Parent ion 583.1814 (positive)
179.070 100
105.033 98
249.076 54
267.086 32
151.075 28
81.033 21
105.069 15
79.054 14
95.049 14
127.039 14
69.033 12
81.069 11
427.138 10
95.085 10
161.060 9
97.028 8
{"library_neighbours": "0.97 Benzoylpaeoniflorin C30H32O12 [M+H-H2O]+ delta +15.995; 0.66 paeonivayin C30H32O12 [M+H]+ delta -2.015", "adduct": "[M+H-H2O]+", "neutral_mass": "600.1843", "formula": "C30H32O13", "class": "Lipids and lipid-like molecules > Prenol lipids", "smiles": "CC12CC3(O)OC(O1)C1(COC(=O)c4ccc(O)cc4)C3CC21OC1OC(COC(=O)c2ccccc2)C(O)C(O)C1O", "name": "Benzoyloxypaeoniflorin", "main_genus": "Paeonia", "instrument": "Orbitrap ID-X", "collision_energy": "NCE 15/20/60 merged"}
